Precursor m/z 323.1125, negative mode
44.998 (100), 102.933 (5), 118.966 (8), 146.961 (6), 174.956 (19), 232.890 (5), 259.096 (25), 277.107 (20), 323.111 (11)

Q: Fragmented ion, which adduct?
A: [M+HCOO]-
Q: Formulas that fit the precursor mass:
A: C9H19N4O4P (-0.3 ppm), C16H19FOS (+0.8 ppm), C6H17F3N6OS (+2.3 ppm), C15H18O5 (-4.1 ppm), C19H18S (+4.9 ppm); 12 CHNOPSFCl formulas within 5 ppm
Q: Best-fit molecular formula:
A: C15H18O5
Q: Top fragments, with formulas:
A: 277.107 C15H17O5-, 259.096 C15H15O4-, 44.998 CHO2-
Q: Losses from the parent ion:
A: CH2O2 (formic acid from the adduct) to 277.107
Q: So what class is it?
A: Benzopyrans
Q: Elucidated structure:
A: C1(O)C(=O)OC(c2ccoc2)C2(C)CCC(O)C(C)=C12
Q: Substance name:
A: dictamdiol A
Q: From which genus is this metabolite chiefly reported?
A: Dictamnus
Q: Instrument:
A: Orbitrap ID-X
Q: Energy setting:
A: stepped or merged NCE 15/20/60
